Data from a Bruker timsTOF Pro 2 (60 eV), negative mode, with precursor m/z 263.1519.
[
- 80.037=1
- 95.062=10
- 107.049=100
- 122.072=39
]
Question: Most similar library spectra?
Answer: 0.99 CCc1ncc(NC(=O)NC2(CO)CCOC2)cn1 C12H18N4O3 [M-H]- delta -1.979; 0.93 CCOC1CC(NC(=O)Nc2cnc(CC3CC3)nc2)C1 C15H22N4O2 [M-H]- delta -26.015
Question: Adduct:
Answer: [M-H]-
Question: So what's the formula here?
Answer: C13H20N4O2
Question: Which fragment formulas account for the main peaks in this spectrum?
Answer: 122.072 C6H8N3-; 107.049 C7H7O-; 95.062 C5H7N2-
Question: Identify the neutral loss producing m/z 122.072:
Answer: C7H11NO2
Question: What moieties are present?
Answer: urea; pyrimidine
Question: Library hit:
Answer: 3-(2,2-dimethyloxolan-3-yl)-1-(2-ethylpyrimidin-5-yl)urea
Question: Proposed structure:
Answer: N(C(=O)NC1CCOC1(C)C)c1cnc(CC)nc1
